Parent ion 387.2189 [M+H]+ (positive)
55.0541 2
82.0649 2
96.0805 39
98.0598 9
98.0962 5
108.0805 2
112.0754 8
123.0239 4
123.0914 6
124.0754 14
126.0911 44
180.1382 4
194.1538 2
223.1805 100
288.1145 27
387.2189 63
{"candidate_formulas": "C21H27FN4O2 (-0.5 ppm), C12H29F2N8O2P (-0.8 ppm), C18H33F3O3S (+3.6 ppm), C24H34S2 (+3.7 ppm); 32 CHNOPSFCl formulas within 5 ppm", "formula": "C21H27FN4O2", "fragments": "223.1805 C13H23N2O+; 126.0911 C7H12NO+; 96.0805 C6H10N+", "smiles": "N1(Cc2noc(-c3ccc(F)cc3)n2)CCC(C(=O)NC2CCCCC2)CC1", "instrument": "Orbitrap ID-X", "collision_energy": "NCE 20/30/60 merged"}
